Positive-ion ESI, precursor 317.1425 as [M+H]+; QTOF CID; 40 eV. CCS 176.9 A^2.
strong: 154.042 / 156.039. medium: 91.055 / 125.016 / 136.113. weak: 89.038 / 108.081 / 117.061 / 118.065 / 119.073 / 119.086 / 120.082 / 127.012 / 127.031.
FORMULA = C18H21ClN2O
NAME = 2-[(3-chloro-2-methylphenyl)amino]-N-(2-ethyl-6-methylphenyl)acetamide
SMILES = C(Nc1cccc(Cl)c1C)C(=O)Nc1c(C)cccc1CC
